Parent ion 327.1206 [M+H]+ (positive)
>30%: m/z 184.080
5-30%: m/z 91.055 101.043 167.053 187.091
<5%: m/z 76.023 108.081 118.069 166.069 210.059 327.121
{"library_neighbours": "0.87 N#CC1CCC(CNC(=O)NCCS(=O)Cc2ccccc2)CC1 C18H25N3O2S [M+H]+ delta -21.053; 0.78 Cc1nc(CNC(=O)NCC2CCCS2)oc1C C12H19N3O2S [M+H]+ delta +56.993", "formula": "C15H22N2O2S2", "fragments": "187.091 C8H15N2OS+; 184.080 C9H14NOS+; 167.053 C9H11OS+; 101.043 C5H9S+; 91.055 C7H7+", "smiles": "O=C(NCCS(=O)Cc1ccccc1)NC1CCCSC1", "name": "3-(2-phenylmethanesulfinylethyl)-1-(thian-3-yl)urea", "instrument": "Bruker timsTOF Pro 2", "collision_energy": "20 eV", "ccs": "179.9"}
